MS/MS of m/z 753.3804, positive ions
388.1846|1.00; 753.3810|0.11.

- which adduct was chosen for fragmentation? [2M+Na]+
- Deduce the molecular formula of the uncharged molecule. C18H27N3O5
- MS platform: Bruker timsTOF Pro 2
- Which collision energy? 20 eV
- Collision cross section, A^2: 265.9
